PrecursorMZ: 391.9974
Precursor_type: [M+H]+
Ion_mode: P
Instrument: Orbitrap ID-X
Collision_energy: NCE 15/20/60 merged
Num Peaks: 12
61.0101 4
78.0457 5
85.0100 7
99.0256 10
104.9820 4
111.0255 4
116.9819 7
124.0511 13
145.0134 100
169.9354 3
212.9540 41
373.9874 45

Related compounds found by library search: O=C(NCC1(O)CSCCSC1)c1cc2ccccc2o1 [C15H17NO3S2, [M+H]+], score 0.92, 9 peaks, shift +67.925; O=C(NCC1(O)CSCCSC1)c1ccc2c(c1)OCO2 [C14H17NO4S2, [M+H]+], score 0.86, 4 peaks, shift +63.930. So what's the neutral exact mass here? 390.9911. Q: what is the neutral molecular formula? C14H18BrNO3S2. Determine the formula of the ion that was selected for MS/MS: C14H19BrNO3S2+. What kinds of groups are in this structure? amide, alcohol, methoxy, thioether, benzene ring, aryl bromide. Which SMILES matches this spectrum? COc1ccc(Br)c(C(=O)NCC2(O)CSCCSC2)c1. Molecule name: 2-Bromo-N-[(6-hydroxy-1,4-dithiepan-6-yl)methyl]-5-methoxybenzamide.
